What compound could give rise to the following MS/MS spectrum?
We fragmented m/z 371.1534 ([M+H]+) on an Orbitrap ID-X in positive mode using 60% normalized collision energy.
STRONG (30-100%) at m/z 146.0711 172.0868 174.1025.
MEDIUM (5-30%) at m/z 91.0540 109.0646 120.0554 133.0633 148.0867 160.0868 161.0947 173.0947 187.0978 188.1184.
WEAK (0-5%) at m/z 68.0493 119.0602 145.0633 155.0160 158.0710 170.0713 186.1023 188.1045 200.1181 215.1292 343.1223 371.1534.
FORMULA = C19H22N4O2S
SMILES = CCn1c(C2CCN(S(=O)(=O)c3cccc(C)c3)C2)nc2cccnc21
NAME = 3-{3-ETHYL-3H-IMIDAZO[4,5-B]PYRIDIN-2-YL}-1-(3-METHYLBENZENESULFONYL)PYRROLIDINE
